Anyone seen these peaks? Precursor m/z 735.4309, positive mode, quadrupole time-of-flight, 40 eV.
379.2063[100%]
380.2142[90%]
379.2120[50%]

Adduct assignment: [2M+Na]+. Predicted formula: C20H28N4O2. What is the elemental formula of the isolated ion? C40H56N8NaO4+. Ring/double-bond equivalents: 9.
